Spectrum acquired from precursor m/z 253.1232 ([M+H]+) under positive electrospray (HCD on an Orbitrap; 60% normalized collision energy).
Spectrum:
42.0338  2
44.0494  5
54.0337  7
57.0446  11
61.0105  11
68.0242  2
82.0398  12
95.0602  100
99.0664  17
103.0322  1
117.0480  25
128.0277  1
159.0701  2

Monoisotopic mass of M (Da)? 252.1157. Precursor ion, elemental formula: C10H17N6S+. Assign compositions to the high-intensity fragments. 117.0480 C4H9N2S+; 99.0664 C3H7N4+; 95.0602 C5H7N2+. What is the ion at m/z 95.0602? C5H7N2+. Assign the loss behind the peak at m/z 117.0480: C6H8N4. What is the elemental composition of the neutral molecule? C10H16N6S. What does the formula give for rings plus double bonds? 6. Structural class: Organoheterocyclic compounds > Azoles > Imidazoles. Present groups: nitrile; guanidine; thioether; imidazole. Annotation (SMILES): CN=C(NC#N)NCCSCc1nc[nH]c1C. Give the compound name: cimetidine.
